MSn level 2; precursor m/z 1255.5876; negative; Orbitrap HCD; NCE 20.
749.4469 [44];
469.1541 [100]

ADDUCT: [M+Cl]-
FORMULA: C59H96O26
FRAGMENTS: 469.1541 C18H29O14-
CLASS: Lipids and lipid-like molecules > Prenol lipids > Terpene glycosides
NP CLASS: Terpenoids > Triterpenoids
GROUPS: ester; alcohol; glycoside; steroid-type tetracycle
NAME: Anemoside B4
SMILES: C=C(C)C1CCC2(C(=O)OC3OC(COC4OC(CO)C(OC5OC(C)C(O)C(O)C5O)C(O)C4O)C(O)C(O)C3O)CCC3(C)C(CCC4C5(C)CCC(OC6OCC(O)C(O)C6OC6OC(C)C(O)C(O)C6O)C(C)(CO)C5CCC43C)C12
MAIN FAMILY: Ranunculaceae
